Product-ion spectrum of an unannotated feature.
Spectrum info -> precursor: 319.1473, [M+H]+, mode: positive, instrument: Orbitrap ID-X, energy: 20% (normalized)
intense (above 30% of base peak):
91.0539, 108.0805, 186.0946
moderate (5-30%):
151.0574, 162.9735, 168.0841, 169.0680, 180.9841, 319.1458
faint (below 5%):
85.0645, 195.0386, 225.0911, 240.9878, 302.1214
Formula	C17H22N2O2S
Smiles	O=C(NCCC(CCO)c1cccs1)NCc1ccccc1
